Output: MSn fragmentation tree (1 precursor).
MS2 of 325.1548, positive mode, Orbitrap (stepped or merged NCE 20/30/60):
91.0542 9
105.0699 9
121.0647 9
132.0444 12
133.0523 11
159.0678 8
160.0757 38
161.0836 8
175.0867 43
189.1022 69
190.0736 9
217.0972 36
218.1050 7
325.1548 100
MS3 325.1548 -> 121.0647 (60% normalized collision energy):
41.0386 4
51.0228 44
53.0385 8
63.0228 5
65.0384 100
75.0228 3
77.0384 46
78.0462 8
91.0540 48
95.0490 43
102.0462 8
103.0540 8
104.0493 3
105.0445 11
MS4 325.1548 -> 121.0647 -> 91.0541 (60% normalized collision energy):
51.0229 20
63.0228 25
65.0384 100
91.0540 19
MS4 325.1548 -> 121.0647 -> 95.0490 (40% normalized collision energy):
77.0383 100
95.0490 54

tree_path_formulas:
C19H21N2O3+ -(C11H12N2O2)-> C8H9O+ -(CH2O)-> C7H7+
C19H21N2O3+ -(C11H12N2O2)-> C8H9O+ -(C2H2)-> C6H7O+
ADDUCT: [M+H]+
FORMULA: C19H20N2O3
SMILES: Cc1ccc(OCC(=O)NN=C2CCOc3c(C)cccc32)cc1
